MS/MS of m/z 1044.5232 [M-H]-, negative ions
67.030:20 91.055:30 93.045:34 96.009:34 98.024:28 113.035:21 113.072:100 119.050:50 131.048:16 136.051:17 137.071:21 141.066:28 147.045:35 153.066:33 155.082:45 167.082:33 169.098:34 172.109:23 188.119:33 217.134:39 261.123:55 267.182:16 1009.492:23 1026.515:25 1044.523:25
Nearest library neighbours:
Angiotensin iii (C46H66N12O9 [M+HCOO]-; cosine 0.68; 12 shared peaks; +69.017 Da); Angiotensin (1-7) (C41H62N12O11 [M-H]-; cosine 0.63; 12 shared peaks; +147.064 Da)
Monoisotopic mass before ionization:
1045.5345
Which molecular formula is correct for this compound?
C50H71N13O12
Elemental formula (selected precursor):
C50H70N13O12-
Which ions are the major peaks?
1026.515 C50H68N13O11-; 261.123 C14H17N2O3-; 217.134 C13H17N2O-; 147.045 C9H7O2-; 119.050 C8H7O-; 98.024 C4H4NO2-; 96.009 C4H2NO2-; 91.055 C7H7-
Can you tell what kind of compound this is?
Amino acids, peptides, and analogues
Top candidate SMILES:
c1cc(O)ccc1CC(NC(=O)C(NC(=O)C(CCCN=C(N)N)NC(=O)C(N)CC(=O)O)C(C)C)C(=O)NC(C(=O)NC(Cc1cnc[nH]1)C(=O)N1CCCC1C(=O)NC(Cc1ccccc1)C(=O)O)C(C)CC
Title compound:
Angiotensin ii
MS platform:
Orbitrap ID-X, MSn scans merged into one pseudo-MS2
CE:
NCE 20/30/40/60 merged
